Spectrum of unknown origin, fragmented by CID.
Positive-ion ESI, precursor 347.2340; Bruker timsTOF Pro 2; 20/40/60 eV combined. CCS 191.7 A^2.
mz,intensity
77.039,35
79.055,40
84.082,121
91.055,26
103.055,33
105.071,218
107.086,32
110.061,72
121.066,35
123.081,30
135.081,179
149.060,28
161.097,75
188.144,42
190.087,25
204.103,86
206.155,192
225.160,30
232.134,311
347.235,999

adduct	[M+H]+
formula	C20H30N2O3
smiles	Cc1ccc(C)c(OC2CCN(C(=O)NCC3CCCOC3)CC2)c1
